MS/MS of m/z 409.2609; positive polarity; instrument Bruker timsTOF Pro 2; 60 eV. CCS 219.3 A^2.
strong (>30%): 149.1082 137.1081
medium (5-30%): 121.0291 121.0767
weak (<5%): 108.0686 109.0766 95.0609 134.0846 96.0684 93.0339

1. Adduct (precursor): [M+H]+
2. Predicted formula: C24H32N4O2
3. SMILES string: Cc1nc2n(c1CN1CCN(C(=O)c3ccc(OCC4CC4)cc3)CC1)CCCC2
4. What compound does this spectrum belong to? 1-[4-(cyclopropylmethoxy)benzoyl]-4-({2-methyl-5H,6H,7H,8H-imidazo[1,2-a]pyridin-3-yl}methyl)piperazine
